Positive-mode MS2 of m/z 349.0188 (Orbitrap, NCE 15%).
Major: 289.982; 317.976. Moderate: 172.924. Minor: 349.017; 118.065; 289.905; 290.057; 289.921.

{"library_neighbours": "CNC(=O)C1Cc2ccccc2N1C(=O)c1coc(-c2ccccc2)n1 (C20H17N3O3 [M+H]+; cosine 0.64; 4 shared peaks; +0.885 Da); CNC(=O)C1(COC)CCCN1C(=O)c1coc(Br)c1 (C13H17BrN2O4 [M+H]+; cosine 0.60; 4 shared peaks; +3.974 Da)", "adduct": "[M+H]+", "neutral_mass": "348.0110", "formula": "C15H13BrN2O3", "fragments": "317.976 C14H9BrNO3+; 289.982 C13H9BrNO2+; 172.924 C5H2BrO2+", "neutral_losses": "CH5N (methylamine) to 317.976", "smiles": "CNC(=O)C1Cc2ccccc2N1C(=O)c1ccc(Br)o1"}
